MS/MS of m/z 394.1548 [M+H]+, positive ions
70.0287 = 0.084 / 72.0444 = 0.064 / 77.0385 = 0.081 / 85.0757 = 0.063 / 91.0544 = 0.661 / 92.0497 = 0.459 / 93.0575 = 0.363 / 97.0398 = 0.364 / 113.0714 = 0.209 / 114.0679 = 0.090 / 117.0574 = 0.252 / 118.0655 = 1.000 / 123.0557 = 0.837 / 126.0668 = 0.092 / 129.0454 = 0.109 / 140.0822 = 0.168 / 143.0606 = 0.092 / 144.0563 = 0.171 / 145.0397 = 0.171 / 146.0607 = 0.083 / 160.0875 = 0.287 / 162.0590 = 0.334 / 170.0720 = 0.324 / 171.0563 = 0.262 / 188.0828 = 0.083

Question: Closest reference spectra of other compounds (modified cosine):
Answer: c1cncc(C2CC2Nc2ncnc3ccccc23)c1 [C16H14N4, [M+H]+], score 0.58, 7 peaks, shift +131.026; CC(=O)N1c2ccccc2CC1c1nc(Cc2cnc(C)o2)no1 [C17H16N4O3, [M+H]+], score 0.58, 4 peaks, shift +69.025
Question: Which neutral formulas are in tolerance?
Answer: C17H23N5O4S (+1.1 ppm), C18H24FN5S2 (+4.6 ppm), C11H23ClF3N7O3 (-7.1 ppm), C15H28ClF3NO3P (+7.1 ppm), C20H25FNO4P (-7.6 ppm); 118 CHNOPSFCl formulas within 10 ppm
Question: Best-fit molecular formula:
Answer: C17H23N5O4S
Question: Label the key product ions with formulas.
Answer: 170.0720 C10H8N3+; 162.0590 C6H12NO2S+; 160.0875 C9H10N3+; 123.0557 C6H7N2O+; 118.0655 C8H8N+; 97.0398 C4H5N2O+; 93.0575 C6H7N+; 92.0497 C6H6N+
Question: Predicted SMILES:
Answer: CC1N=C(C(=O)NCCN2CCS(=O)(=O)CC2)NN(c2ccccc2)C1=O
Question: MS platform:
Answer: Bruker timsTOF Pro 2
Question: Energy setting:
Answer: 60 eV
Question: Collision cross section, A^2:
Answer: 204.4
